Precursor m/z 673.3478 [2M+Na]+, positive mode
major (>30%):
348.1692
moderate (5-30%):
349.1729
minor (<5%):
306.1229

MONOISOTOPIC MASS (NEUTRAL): 325.1790. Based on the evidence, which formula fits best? C19H23N3O2. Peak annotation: 348.1692 C19H23N3NaO2+. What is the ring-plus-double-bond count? 10. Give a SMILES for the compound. CC(C)Oc1cccnc1C(=O)N1CCN(c2ccccc2)CC1. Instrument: Bruker timsTOF Pro 2. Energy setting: 40 eV. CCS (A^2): 271.4.
